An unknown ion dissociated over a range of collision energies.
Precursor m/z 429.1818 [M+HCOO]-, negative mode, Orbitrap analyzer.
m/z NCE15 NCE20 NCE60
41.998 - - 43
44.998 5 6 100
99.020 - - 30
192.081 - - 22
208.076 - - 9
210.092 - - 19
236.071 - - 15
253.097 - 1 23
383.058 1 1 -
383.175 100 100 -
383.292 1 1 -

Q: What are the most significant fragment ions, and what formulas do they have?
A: 383.175 C25H23N2O2-; 253.097 C15H13N2O2-; 236.071 C15H10NO2-; 210.092 C14H12NO-; 192.081 C14H10N-; 99.020 C3H3N2O2-; 41.998 CNO-
Q: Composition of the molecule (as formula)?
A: C25H24N2O2
Q: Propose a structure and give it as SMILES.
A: O=C(CNC(=O)c1ccc(-c2ccccc2)cc1)NC1CCCc2ccccc21
